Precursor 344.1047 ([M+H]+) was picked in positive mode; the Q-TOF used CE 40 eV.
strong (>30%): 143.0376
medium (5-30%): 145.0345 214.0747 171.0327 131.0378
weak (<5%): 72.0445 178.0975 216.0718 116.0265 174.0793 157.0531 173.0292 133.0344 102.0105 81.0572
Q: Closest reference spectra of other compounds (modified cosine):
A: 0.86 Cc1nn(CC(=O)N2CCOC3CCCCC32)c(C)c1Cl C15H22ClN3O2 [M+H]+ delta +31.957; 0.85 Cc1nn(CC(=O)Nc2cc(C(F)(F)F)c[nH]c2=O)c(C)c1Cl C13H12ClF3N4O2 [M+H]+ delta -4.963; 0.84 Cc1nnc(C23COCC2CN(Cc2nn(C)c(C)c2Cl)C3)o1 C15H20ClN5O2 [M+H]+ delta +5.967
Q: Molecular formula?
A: C14H19Cl2N5O
Q: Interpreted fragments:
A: 214.0747 C9H13ClN3O+, 171.0327 C7H8ClN2O+, 143.0376 C6H8ClN2+, 131.0378 C5H8ClN2+, 72.0445 C3H6NO+
Q: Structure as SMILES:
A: Cc1nn(CCNC(=O)Cn2nc(C)c(Cl)c2C)c(C)c1Cl
Q: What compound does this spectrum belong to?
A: 2-(4-chloro-3,5-dimethyl-1H-pyrazol-1-yl)-N-[2-(4-chloro-3,5-dimethyl-1H-pyrazol-1-yl)ethyl]acetamide
